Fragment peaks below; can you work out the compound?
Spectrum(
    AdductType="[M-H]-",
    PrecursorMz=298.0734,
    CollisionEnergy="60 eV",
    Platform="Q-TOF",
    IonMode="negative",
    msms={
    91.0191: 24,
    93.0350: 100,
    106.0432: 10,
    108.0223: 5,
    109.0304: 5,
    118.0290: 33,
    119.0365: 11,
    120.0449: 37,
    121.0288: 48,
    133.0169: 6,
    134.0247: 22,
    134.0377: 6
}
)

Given [M-H]-, one obtains M = 298.0734 + 1.0073 = 299.0807 Da.
Formula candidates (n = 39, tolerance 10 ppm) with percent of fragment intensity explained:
C13H14FNO6 +0.5 ppm, 100%
C9H11ClFN9 -1.1 ppm, 100%
C16H13NO5 +4.4 ppm, 100%
The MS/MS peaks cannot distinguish C16H13NO5 from C13H14FNO6. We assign C16H13NO5 (+4.4 ppm error, RDBE 11).
Explained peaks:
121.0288 C7H5O2-, loss of C9H7NO3
120.0449 C7H6NO-, loss of C9H6O4
118.0290 C7H4NO-, loss of C9H8O4
93.0350 C6H5O-, loss of C10H7NO4
91.0191 C6H3O-, loss of C10H9NO4
Parts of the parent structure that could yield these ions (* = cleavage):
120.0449 *NC(=O)c1ccc(*)cc1
118.0290 *NC(=O)c1ccc(*)cc1
With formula C16H13NO5, the structure that explains the spectrum is O=C(O)c1ccc(C(=O)NCc2cccc3c2OCO3)cc1.
